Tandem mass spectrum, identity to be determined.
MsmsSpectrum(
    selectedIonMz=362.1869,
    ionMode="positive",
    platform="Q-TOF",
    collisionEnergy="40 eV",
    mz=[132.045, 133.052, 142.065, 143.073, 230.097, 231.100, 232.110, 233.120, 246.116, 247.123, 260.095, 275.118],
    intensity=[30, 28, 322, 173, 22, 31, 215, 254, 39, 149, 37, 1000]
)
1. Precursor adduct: [M+H]+
2. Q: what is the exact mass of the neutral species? 361.1790
3. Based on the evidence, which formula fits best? C22H23N3O2
4. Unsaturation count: 13
5. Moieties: amide; aniline nitrogen; benzene ring; pyridine; morpholine
6. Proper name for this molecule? 2-methyl-5-(morpholine-4-carbonyl)-N-[(quinolin-3-yl)methyl]aniline
7. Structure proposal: N(Cc1cnc2ccccc2c1)c1cc(C(=O)N2CCOCC2)ccc1C
